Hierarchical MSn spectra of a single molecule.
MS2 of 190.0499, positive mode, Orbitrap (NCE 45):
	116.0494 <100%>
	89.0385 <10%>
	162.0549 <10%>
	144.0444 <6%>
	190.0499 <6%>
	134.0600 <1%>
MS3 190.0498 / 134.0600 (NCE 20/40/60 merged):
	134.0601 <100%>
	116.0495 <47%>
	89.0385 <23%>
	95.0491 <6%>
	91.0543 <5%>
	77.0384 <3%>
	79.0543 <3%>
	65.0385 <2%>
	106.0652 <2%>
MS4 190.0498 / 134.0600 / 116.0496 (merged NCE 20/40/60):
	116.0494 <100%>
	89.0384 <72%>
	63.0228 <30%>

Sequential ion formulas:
C10H8NO3+, minus C2O2 gives C8H8NO+, minus H2O gives C8H6N+
{"adduct": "[M+H]+", "formula": "C10H7NO3", "smiles": "O=C(O)c1coc(-c2ccccc2)n1"}
